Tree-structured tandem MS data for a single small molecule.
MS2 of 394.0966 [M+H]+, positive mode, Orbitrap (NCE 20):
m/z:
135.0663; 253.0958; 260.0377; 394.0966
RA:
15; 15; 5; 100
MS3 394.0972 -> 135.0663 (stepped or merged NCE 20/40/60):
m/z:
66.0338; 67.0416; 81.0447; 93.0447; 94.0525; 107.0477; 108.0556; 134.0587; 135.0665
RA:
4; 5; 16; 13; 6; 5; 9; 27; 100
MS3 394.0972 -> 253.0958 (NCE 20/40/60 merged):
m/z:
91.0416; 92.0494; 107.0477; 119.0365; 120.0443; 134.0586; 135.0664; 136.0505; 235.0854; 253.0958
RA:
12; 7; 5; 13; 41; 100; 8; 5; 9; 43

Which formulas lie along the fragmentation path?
C19H16N5O3S+ -(C13H9NO3S)-> C6H7N4+
C19H16N5O3S+ -(C6H5O2S)-> C13H11N5O+
FORMULA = C19H15N5O3S
SMILES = O=C(Nc1nc2ccncc2[nH]1)c1ccc(NS(=O)(=O)c2ccccc2)cc1
